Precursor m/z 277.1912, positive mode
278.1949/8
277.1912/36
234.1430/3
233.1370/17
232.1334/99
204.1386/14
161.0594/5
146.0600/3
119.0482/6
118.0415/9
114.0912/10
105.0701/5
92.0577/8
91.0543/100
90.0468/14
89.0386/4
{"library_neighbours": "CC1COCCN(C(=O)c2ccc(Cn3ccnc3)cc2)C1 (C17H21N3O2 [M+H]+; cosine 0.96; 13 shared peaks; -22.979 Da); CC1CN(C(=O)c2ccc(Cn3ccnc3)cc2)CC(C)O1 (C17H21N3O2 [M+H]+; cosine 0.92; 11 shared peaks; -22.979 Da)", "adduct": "[M+H]+", "formula": "C16H24N2O2", "fragments": "232.1334 C14H18NO2+, 204.1386 C13H18NO+, 114.0912 C6H12NO+, 91.0543 C7H7+, 90.0468 C7H6+", "diagnostic_ions": "91.0543 = benzyl/tropylium", "smiles": "C(c1ccc(C(=O)N2CCOCC(C)C2)cc1)N(C)C", "instrument": "Bruker timsTOF Pro 2", "collision_energy": "stepped 20/40/60 eV", "ccs": "178.1"}
